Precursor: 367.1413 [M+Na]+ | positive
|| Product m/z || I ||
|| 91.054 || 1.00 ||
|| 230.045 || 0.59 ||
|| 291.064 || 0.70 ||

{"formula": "C22H20N2O2", "fragments": "230.045 C13H7N2NaO+; 91.054 C7H7+", "groups": "amide; benzene ring", "smiles": "CN(C(=O)c1ccccc1)c1ccccc1C(=O)NCc1ccccc1", "instrument": "Orbitrap ID-X", "collision_energy": "NCE 45%"}
